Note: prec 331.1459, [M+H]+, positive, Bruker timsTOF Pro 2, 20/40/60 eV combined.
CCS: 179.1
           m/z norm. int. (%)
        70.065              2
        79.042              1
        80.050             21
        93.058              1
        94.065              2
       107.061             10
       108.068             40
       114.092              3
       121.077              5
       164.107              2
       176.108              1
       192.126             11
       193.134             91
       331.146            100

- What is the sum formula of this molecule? C18H19FN2O3
- What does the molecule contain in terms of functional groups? amide, phenol, benzene ring, pyridine, aryl fluoride
- Connectivity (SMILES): O=C(c1c(O)cccc1F)N(Cc1ccncc1)CC1CCCO1
